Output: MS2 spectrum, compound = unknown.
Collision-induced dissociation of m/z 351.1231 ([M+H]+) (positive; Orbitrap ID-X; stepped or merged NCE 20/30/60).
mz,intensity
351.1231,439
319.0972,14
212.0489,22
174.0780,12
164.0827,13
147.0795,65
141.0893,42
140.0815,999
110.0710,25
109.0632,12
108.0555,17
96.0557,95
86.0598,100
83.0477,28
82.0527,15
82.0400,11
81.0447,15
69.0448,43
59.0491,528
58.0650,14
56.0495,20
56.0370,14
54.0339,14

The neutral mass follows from [M+H]+ as 351.1231 - 1.0073 = 350.1158 Da.
Taking C14H18N6O3S from the 48 candidates at 5 ppm (-0.8 ppm error, RDBE 9).
Product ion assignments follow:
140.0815 C6H10N3O+, loss of C8H9N3O2S
96.0557 C4H6N3+, loss of C10H13N3O3S
69.0448 C3H5N2+, loss of C11H14N4O3S
59.0491 C3H7O+, loss of C11H12N6O2S
Putative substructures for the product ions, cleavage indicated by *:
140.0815 *Nc1cnn(CCOC)c1
96.0557 *Cn1cc(N*)cn1
69.0448 *c1cnn(*)c1
59.0491 *CCOC
Everything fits COCCn1cc(NS(=O)(=O)c2cnc3c(c2)c(C)nn3C)cn1, a C14H18N6O3S molecule.
